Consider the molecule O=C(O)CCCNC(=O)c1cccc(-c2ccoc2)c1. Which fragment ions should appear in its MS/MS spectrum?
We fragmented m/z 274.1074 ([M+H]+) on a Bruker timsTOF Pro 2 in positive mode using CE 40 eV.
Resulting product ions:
Tall, over 30%: m/z 115.0548 [C9H7+] / 143.0496 [C10H7O+] / 171.0444 [C11H7O2+]
Short, up to 5%: m/z 89.0393 [C7H5+]
CCS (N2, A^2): 165.8
